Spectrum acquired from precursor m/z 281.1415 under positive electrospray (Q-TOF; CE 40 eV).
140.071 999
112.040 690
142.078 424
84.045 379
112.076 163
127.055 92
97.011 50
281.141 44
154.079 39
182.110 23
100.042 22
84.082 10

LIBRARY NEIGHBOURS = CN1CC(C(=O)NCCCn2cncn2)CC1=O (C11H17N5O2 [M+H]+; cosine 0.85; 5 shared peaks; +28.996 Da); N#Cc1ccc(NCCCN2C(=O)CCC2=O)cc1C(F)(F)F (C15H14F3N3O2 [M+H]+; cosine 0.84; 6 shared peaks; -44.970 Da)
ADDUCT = [M+H]+
FORMULA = C13H17FN4O2
SMILES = CCc1ncnc(NCCCN2C(=O)CCC2=O)c1F
